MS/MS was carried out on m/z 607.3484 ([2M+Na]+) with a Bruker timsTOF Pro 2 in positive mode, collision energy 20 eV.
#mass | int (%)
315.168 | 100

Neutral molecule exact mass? 292.1787. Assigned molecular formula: C16H24N2O3.
